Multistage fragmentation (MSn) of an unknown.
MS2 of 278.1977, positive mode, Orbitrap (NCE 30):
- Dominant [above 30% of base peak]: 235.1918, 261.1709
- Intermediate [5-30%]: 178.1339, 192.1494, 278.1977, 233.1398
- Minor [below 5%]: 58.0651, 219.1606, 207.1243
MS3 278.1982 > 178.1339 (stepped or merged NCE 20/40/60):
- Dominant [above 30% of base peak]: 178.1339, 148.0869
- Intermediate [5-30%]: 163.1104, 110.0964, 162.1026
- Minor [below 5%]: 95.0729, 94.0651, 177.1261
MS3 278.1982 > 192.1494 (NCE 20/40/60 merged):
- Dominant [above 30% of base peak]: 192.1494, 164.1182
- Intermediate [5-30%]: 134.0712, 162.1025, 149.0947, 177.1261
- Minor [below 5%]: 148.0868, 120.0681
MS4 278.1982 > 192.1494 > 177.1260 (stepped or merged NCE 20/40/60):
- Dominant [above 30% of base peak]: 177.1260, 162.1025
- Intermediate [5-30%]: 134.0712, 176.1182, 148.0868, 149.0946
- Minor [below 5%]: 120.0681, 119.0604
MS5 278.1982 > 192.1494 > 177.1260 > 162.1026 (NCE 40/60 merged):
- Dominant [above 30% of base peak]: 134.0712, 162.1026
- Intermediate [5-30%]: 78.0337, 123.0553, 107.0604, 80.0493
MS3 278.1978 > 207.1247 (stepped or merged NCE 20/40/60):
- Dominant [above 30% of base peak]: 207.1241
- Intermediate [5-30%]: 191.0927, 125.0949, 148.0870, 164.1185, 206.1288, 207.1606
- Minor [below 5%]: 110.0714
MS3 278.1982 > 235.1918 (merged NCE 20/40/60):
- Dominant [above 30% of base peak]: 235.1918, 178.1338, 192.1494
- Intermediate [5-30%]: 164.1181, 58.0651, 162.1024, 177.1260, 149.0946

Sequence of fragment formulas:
C14H24N5O+ -(C4H8N2O)-> C10H16N3+
C14H24N5O+ -(C3H6N2O)-> C11H18N3+ -(CH3)-> C10H15N3+ -(CH3)-> C9H12N3+
C14H24N5O+ -(C4H9N)-> C10H15N4O+
C14H24N5O+ -(CHNO)-> C13H23N4+
Question: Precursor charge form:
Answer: [M+H]+
Question: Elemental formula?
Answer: C14H23N5O
Question: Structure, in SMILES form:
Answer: c1(N2CCCN(C(N)=O)CC2)nccc(C(C)(C)C)n1
